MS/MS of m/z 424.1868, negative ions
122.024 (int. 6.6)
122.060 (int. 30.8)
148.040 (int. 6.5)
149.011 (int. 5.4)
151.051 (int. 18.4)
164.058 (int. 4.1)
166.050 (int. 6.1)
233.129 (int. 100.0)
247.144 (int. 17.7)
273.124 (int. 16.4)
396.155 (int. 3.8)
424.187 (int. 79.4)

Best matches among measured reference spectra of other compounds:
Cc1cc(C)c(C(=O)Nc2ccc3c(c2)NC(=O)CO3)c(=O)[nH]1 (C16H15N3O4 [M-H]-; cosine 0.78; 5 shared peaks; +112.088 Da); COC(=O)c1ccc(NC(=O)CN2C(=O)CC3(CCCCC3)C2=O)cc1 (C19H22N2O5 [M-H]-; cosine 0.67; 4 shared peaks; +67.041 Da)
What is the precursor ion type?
[M-H]-
Elemental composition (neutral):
C23H27N3O5
Best-matching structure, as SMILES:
O1CCOc2cc(NC(=O)Cn3c4c(c(=O)n(C5CCCCC5)c3=O)CCC4)ccc21
MS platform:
Orbitrap ID-X
Collision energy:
stepped or merged NCE 20/45/60
